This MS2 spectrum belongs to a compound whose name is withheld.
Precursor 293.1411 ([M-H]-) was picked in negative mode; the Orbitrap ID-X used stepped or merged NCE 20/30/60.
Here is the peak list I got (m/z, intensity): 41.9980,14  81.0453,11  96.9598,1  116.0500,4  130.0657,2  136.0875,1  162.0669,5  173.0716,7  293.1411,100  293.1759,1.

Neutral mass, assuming [M-H]-: 293.1411 + 1.0073 = 294.1484 Da.
Mass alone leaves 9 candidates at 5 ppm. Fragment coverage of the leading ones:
C17H18N4O +1.1 ppm, 97%
C14H19FN4O2 -2.8 ppm, 97%
C15H23N2O2P -4.5 ppm, 84%
Candidate C17H18N4O preferred (+1.1 ppm, RDBE 11); candidates such as C14H19FN4O2 achieve the same coverage only with more heteroatom kinds.
The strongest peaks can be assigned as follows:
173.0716 C10H9N2O-, loss of C7H8N2
162.0669 C8H8N3O-, loss of C9H9N
116.0500 C8H6N-, loss of C9H11N3O
81.0453 C4H5N2-, loss of C13H12N2O
41.9980 CNO-, loss of C16H17N3; cyanate
All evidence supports C17H18N4O with the connectivity c1cnc2n1CCC(NC(=O)Cn1ccc3ccccc31)C2.
